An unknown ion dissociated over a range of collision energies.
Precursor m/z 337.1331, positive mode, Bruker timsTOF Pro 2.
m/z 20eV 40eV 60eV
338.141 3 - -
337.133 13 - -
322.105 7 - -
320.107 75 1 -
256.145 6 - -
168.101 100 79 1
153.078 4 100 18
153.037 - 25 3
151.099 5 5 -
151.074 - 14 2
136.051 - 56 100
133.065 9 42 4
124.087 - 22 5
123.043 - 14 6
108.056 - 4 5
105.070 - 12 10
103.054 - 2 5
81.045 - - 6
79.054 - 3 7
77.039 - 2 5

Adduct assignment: [M+H]+. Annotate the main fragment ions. 320.107 C15H18N3O3S+, 153.078 C6H9N4O+, 153.037 C8H9OS+, 136.051 C6H6N3O+, 124.087 C6H10N3+, 105.070 C8H9+. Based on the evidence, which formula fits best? C15H20N4O3S. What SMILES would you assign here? CCc1cccc(S(=O)(=O)Nc2c(C(C)C)n[nH]c2C(N)=O)c1. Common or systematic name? 4-(3-ethylbenzenesulfonamido)-3-(propan-2-yl)-1H-pyrazole-5-carboxamide.
